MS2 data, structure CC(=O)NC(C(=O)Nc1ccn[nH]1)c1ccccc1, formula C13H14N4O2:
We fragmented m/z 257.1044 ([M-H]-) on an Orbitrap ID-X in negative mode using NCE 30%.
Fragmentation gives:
41.9981 3 CNO-
82.0406 13 C3H4N3-
108.0199 100 C4H2N3O-
146.0606 3 C9H8NO-
148.0763 51 C9H10NO-
174.0555 11 C10H8NO2-
215.0932 50 C11H11N4O-
257.1040 7 C13H13N4O2-
